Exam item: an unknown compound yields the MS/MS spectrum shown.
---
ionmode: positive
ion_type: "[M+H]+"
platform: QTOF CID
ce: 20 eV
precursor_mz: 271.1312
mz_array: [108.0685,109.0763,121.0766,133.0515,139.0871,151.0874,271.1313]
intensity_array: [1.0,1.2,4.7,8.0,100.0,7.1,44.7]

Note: [M+H]+ assumed; M = 271.1312 - 1.0073 = 270.1239 Da.
Taking C13H14N6O from the 27 candidates at 10 ppm (+3.8 ppm error, RDBE 10).
Fragment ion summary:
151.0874 C8H11N2O+, loss of C5H4N4
139.0871 C7H11N2O+, loss of C6H4N4
133.0515 C6H5N4+, loss of C7H10N2O
121.0766 C7H9N2+, loss of C6H6N4O
Suggested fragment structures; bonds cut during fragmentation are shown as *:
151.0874 *CC1CCOC1c1ncc[nH]1
139.0871 *C1CCOC1c1ncc[nH]1
133.0515 *CNc1nccnc1C#N
Our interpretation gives 3-({[(2R,3S)-2-(1H-imidazol-2-yl)oxolan-3-yl]methyl}amino)pyrazine-2-carbonitrile (C13H14N6O): N#Cc1nccnc1NCC1CCOC1c1ncc[nH]1
